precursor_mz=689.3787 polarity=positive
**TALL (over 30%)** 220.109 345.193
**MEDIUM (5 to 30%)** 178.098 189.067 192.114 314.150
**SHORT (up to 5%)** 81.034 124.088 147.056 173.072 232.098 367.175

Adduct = [2M+H]+
Formula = C18H24N4O3
Fragments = 345.193 C18H25N4O3+, 314.150 C17H20N3O3+, 220.109 C11H14N3O2+, 192.114 C10H14N3O+, 178.098 C9H12N3O+
Smiles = CCN(Cc1ccoc1)C(=O)C1CCC(=O)N(C)C1c1cnn(C)c1
Name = N-ethyl-N-[(furan-3-yl)methyl]-1-methyl-2-(1-methyl-1H-pyrazol-4-yl)-6-oxopiperidine-3-carboxamide
Instrument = Bruker timsTOF Pro 2
Collision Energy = 20/40/60 eV combined
Ccs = 271.9
